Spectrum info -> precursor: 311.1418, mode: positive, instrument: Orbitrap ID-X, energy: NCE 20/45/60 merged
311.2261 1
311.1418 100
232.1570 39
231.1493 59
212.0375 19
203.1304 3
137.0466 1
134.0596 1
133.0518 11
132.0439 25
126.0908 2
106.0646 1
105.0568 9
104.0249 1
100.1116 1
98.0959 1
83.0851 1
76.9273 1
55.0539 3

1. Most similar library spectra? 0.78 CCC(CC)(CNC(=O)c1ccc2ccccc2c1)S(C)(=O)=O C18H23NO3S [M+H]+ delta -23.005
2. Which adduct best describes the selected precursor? [M+H]+
3. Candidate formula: C15H22N2O3S
4. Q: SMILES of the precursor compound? CN(c1ccc(C(=O)N2CCCCCC2)cc1)S(C)(=O)=O
